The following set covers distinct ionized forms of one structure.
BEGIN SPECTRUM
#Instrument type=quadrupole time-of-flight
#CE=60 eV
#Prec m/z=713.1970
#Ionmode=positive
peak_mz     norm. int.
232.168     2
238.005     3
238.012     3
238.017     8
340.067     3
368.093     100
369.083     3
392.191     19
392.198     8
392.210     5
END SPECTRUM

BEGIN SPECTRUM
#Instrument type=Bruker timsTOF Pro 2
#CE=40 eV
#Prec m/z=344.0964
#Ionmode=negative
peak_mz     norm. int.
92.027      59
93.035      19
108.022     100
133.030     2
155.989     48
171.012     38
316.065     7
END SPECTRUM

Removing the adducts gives 345.1039 from 713.1970 as [2M+Na]+; 345.1037 from 344.0964 as [M-H]-.
1. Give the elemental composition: C18H19NO4S
2. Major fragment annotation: from the [M-H]- precursor, 316.065 C16H14NO4S-; 171.012 C7H7O3S-; 155.989 C6H4O3S-; 93.035 C6H5O-; 92.027 C6H4O-
3. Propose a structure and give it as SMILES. O=S(=O)(CC(=O)NC1(c2ccccc2)CCC1)c1ccc(O)cc1
